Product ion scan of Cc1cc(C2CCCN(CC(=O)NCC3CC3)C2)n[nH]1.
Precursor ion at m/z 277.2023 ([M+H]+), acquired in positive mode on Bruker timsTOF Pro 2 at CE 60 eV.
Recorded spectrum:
peakList = {95.061: (999, "C5H7N2+"), 135.092: (410, "C8H11N2+"), 109.076: (331, "C6H9N2+"), 82.065: (319, "C5H8N+"), 94.065: (203, "C6H8N+"), 178.135: (149, "C10H16N3+"), 149.108: (146, "C9H13N2+"), 121.076: (135, "C7H9N2+"), 133.076: (122, "C8H9N2+"), 163.111: 121, 108.081: (99, "C7H10N+"), 93.057: (90, "C6H7N+")}
